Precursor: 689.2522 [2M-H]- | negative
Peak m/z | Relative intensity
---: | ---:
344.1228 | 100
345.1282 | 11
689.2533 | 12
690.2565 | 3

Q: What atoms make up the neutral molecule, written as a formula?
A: C15H18F3N3O3
Q: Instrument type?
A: Bruker timsTOF Pro 2
Q: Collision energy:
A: 20 eV
Q: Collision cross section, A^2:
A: 244.3
